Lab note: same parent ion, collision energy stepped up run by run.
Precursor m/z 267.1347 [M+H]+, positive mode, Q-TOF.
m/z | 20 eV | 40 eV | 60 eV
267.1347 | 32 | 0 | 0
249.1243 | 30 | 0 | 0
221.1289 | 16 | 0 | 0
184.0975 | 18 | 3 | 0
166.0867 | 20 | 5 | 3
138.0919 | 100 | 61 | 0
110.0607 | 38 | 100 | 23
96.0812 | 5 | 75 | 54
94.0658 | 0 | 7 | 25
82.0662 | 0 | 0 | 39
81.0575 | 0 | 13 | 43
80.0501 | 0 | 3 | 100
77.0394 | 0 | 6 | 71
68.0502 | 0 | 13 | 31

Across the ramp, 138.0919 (C8H12NO+) is the base peak at the low end and 80.0501 (C5H6N+) at the high end.
FRAGMENTS	249.1243 C13H17N2O3+, 221.1289 C12H17N2O2+, 166.0867 C9H12NO2+, 138.0919 C8H12NO+, 110.0607 C6H8NO+, 96.0812 C6H10N+, 94.0658 C6H8N+, 82.0662 C5H8N+
FORMULA	C13H18N2O4
SMILES	Cc1noc(C)c1CC(C)C(=O)NC1(C(=O)O)CC1
